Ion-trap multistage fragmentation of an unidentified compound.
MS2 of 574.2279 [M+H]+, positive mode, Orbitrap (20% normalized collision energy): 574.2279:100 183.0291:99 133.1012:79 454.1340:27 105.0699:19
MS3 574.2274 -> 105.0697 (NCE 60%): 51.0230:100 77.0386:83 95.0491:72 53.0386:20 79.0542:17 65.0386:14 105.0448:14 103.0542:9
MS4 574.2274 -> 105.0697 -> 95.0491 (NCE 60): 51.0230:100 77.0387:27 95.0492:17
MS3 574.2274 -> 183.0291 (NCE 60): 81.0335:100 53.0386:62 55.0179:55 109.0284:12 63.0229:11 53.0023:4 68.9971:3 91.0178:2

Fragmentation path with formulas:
C33H36NO6S+ -(C25H27NO6S)-> C8H9+
Give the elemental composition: C33H35NO6S
Compound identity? TW-37
Canonical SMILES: CC(C)c1ccccc1Cc1cc(C(=O)Nc2ccc(S(=O)(=O)c3ccccc3C(C)(C)C)cc2)c(O)c(O)c1O
